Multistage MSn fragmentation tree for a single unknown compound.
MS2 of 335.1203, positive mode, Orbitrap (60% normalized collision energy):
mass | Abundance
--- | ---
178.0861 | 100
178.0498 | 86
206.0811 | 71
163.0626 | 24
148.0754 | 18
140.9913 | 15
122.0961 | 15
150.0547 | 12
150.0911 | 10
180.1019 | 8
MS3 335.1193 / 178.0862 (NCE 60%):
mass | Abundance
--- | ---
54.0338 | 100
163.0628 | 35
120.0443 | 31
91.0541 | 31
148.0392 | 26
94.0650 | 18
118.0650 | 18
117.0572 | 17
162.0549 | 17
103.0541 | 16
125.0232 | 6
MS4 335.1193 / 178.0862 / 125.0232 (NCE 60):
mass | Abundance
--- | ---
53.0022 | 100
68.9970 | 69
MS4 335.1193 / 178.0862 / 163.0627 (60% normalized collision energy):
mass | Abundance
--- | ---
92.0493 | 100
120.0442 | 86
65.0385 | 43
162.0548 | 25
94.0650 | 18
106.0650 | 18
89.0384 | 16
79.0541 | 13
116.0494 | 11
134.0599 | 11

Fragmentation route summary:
C17H17F2N2O3+, minus C7H5F2NO gives C10H12NO2+, minus CH3 gives C9H9NO2+
Question: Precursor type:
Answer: [M+H]+
Question: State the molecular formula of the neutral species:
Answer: C17H16F2N2O3
Question: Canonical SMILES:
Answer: COc1cc(=O)n2c(c1C(=O)Nc1cc(F)cc(F)c1)CCCC2
